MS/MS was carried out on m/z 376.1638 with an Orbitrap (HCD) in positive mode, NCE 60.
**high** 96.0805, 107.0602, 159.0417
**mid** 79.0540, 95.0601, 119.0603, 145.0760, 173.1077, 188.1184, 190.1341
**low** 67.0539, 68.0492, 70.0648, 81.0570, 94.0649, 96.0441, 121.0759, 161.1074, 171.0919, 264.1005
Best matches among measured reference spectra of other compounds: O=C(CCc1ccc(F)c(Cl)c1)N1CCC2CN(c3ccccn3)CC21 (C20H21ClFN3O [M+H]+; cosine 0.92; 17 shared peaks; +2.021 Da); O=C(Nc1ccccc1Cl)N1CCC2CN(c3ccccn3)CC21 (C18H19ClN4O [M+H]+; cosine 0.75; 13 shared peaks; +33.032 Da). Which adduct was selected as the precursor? [M+H]+. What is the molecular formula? C20H20F3N3O. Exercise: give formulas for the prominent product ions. 190.1341 C11H16N3+; 173.1077 C11H13N2+; 159.0417 C8H6F3+; 107.0602 C6H7N2+; 96.0805 C6H10N+. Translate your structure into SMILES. O=C(Cc1cccc(C(F)(F)F)c1)N1CCC2CN(c3ccccn3)CC21.
